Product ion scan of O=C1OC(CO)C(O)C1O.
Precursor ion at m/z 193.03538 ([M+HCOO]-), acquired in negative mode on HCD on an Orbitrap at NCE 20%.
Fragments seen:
short, <5%: [83.01337 [C4H3O2-] / 85.02908 [C4H5O2-]]
medium, 5-30%: [57.03412 [C3H5O-] / 59.01339 [C2H3O2-] / 99.00832 [C4H3O3-] / 111.00832 [C5H3O3-] / 129.01889 [C5H5O4-]]
tall, >30%: [44.99776 [CHO2-] / 147.02942 [C5H7O5-]]
